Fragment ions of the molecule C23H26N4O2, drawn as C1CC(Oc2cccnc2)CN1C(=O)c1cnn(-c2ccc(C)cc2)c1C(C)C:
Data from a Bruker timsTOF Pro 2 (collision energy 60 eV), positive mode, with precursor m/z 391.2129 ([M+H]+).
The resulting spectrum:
ions = [(96.0451, 100, "C5H6NO+"), (118.0657, 26, "C8H8N+"), (183.0923, 39, "C12H11N2+"), (185.0718, 23, "C11H9N2O+"), (197.0715, 30, "C12H9N2O+"), (199.1232, 24, "C13H15N2+"), (211.0870, 97, "C13H11N2O+"), (227.1185, 87, "C14H15N2O+")]
Collision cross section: 201.7
